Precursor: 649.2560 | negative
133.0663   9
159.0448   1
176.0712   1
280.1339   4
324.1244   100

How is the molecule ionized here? [2M-H]-. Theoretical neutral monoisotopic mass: 325.1314. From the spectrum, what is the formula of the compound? C19H19NO4. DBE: 11. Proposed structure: C1(C(=O)NCCc2ccc(C(=O)O)cc2)CCOc2ccccc21. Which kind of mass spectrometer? Bruker timsTOF Pro 2. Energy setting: stepped 20/40/60 eV. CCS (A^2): 251.7.
